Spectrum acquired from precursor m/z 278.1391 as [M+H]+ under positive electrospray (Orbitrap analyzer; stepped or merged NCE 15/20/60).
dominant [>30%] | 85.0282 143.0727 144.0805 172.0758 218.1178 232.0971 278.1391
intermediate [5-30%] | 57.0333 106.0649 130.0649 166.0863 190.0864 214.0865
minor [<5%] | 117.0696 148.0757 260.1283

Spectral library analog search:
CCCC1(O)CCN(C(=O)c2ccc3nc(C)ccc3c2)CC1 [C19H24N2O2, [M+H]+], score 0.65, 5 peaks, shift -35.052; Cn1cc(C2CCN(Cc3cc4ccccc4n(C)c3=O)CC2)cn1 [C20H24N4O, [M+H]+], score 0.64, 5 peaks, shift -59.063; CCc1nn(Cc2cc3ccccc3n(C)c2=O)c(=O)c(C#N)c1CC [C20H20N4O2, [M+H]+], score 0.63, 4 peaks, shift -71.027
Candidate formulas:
C8H19N7O2S (-1.0 ppm), C15H19NO4 (+1.5 ppm), C10H20ClN5O2 (+4.6 ppm); 7 CHNOPSFCl formulas within 5 ppm
Give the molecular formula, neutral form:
C15H19NO4
Total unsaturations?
7
Annotated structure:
O(CC)C1CC1C(=O)Nc1ccc(CCC(=O)O)cc1
